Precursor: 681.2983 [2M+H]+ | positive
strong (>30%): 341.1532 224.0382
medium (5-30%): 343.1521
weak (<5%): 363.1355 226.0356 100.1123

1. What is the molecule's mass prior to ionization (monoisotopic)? 340.1457
2. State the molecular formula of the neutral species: C16H24N2O4S
3. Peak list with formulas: 341.1532 C16H25N2O4S+, 224.0382 C10H10NO3S+, 100.1123 C6H14N+
4. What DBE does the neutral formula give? 6
5. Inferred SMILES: CC(C)CC(CO)NC(=O)c1ccc(N2CCCS2(=O)=O)cc1
6. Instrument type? Bruker timsTOF Pro 2
7. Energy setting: 20/40/60 eV combined
8. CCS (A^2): 256.3
